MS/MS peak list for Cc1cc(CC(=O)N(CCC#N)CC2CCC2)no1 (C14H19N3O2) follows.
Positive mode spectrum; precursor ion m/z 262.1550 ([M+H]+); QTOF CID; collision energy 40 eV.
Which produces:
major: m/z 96.045 [C5H6NO+]
moderate: m/z 123.056 [C6H7N2O+] / 124.040 [C6H6NO2+]
minor: m/z 69.070 [C5H9+] / 82.029 [C4H4NO+]
Collision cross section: 161.4
